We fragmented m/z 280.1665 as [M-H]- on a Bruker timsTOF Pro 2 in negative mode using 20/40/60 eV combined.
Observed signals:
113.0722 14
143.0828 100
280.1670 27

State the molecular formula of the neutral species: C14H23N3O3. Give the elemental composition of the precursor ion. C14H22N3O3-. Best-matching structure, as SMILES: CCc1noc(CC)c1CNC(=O)C1NCCOC1C.
